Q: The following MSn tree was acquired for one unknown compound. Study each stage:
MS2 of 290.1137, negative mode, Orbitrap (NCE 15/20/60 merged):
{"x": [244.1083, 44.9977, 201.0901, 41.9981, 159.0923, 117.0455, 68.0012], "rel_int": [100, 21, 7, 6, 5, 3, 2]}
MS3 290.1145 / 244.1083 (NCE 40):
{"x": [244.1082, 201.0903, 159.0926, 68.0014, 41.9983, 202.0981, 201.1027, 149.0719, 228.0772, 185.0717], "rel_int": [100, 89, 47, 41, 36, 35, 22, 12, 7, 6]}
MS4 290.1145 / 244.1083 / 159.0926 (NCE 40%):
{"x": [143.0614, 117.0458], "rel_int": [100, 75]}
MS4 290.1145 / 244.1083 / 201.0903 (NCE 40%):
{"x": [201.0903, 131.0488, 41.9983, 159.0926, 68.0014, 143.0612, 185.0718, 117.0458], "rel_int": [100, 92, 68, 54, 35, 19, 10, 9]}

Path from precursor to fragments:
C14H16N3O4-, minus CH2O2 gives C13H14N3O2-, minus C3H3NO2 gives C10H11N2-
C14H16N3O4-, minus CH2O2 gives C13H14N3O2-, minus C2H3O gives C11H11N3O-
Q: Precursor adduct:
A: [M+HCOO]-
Q: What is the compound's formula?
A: C13H15N3O2
Q: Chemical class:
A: Benzene and substituted derivatives / Anilides
Q: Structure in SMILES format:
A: CC(=O)Nc1ccc(C2=NNC(=O)CC2C)cc1
